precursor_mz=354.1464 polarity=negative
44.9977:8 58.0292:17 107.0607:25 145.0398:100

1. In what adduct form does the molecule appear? [M+HCOO]-
2. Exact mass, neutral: 309.1477
3. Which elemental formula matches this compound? C18H19N3O2
4. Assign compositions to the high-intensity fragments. 58.0292 C2H4NO-
5. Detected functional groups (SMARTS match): amide, lactam, aniline nitrogen, benzene ring
6. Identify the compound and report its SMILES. O=C(CC1Nc2ccccc2NC1=O)NCCc1ccccc1
7. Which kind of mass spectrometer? Orbitrap ID-X
8. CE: NCE 60%
